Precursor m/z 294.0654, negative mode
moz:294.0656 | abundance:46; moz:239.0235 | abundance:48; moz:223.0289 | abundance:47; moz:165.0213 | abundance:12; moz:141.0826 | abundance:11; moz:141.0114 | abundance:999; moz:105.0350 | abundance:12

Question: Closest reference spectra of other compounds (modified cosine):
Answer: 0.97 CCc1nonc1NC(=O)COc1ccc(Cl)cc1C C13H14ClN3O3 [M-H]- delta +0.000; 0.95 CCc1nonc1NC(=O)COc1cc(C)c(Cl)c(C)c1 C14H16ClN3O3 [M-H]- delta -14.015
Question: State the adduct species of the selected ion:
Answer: [M-H]-
Question: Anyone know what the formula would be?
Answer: C13H14ClN3O3
Question: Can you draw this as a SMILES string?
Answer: CCc1nonc1NC(=O)COc1ccc(Cl)c(C)c1
Question: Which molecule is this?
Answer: 2-(4-chloro-3-methylphenoxy)-N-(4-ethyl-1,2,5-oxadiazol-3-yl)acetamide
Question: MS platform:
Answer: Bruker timsTOF Pro 2
Question: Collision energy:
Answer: 20/40/60 eV combined
Question: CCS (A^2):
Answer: 167.1
